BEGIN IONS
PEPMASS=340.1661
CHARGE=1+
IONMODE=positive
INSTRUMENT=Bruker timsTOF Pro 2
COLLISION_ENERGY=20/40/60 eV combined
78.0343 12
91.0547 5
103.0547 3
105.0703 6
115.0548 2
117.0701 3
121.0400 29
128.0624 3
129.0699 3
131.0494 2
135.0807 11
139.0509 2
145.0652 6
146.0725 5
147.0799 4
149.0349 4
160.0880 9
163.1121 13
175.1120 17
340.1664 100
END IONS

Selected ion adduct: [M+H]+. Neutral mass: 339.1583. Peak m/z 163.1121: C11H15O+. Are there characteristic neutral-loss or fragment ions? 91.0547 = benzyl/tropylium. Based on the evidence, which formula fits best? C19H21N3O3. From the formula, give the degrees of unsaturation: 11. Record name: 6-(8-methoxy-1-methyl-2,3,4,5-tetrahydro-1H-3-benzazepine-3-carbonyl)pyridine-3-carboxamide. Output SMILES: c1nc(C(=O)N2CCc3ccc(OC)cc3C(C)C2)ccc1C(N)=O.
